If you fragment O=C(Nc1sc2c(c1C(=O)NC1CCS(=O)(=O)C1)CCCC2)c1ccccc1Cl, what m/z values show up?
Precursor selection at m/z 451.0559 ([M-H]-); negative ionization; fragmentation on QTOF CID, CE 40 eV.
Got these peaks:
178.033 64
221.039 29
272.015 25
315.036 16
333.047 100
359.062 34
387.093 19
451.054 45
CCS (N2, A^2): 204.4
